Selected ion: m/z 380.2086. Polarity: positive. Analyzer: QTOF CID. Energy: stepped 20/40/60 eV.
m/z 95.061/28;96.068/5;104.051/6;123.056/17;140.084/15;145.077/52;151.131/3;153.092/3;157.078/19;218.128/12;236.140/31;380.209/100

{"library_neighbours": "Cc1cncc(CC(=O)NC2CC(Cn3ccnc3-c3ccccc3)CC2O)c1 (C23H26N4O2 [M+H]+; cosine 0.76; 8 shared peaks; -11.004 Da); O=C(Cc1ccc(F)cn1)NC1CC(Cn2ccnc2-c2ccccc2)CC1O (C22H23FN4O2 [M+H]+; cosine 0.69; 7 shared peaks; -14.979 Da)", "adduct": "[M+H]+", "formula": "C21H25N5O2", "precursor_ion": "C21H26N5O2+", "smiles": "Cn1cncc1CC(=O)NC1CC(Cn2ccnc2-c2ccccc2)CC1O"}
